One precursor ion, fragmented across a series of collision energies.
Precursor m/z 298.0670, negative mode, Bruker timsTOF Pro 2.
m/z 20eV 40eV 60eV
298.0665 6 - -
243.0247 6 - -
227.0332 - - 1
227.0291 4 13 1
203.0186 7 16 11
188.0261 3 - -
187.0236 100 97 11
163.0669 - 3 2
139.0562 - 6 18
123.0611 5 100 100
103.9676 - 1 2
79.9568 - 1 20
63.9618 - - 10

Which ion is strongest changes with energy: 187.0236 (C8H8FO2S-) at the low end, 123.0611 (C8H8F-) at the high end.
Q: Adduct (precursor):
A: [M-H]-
Q: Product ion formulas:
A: 187.0236 C8H8FO2S-, 123.0611 C8H8F-, 79.9568 O3S-, 63.9618 O2S-
Q: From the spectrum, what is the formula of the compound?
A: C12H14FN3O3S
Q: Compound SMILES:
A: CCc1nonc1NS(=O)(=O)c1cc(C)c(F)c(C)c1
